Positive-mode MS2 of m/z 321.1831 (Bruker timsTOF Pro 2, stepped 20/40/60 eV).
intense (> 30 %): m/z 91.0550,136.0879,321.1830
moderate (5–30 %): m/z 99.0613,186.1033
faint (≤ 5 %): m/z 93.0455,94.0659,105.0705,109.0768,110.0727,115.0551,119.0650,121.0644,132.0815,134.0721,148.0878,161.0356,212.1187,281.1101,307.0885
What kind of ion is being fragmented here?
[M+H]+
Exact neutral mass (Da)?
320.1749
Can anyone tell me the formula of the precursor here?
C18H21N6+
Precursor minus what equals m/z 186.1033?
C7H9N3
Empirical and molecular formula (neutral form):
C18H20N6
Calc. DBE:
12
Predicted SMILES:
Cc1ccnc(N2CCn3c(CCc4ccccc4)nnc3C2)n1
